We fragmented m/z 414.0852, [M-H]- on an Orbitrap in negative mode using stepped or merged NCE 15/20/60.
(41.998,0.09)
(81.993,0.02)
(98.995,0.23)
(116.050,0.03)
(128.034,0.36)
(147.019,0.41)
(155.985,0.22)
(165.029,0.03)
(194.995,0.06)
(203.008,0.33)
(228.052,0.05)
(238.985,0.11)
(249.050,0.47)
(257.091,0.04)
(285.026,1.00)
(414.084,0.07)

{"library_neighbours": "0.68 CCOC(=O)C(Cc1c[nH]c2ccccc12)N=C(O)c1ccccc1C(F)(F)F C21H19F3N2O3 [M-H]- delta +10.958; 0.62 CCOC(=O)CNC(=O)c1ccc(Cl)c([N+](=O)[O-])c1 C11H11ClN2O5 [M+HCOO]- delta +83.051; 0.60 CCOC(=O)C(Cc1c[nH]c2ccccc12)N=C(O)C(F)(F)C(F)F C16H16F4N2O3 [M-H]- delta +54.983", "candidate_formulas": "C13H21Cl2F2N7S (+0.1 ppm), C20H18ClN3O5 (-2.5 ppm), C14H23Cl2F4NO4 (-3.7 ppm); 108 CHNOPSFCl formulas within 5 ppm", "formula": "C20H18ClN3O5", "fragments": "285.026 C11H10ClN2O5-, 249.050 C11H9N2O5-, 203.008 C9H3N2O4-, 147.019 C7H3N2O2-, 128.034 C5H6NO3-", "name": "ethyl 2-[(2-chloro-4-nitrophenyl)carbonylamino]-3-indol-3-ylpropanoate", "smiles": "C(C)OC(=O)C(Cc1c[nH]c2ccccc12)NC(=O)c1ccc([N+](=O)[O-])cc1Cl"}
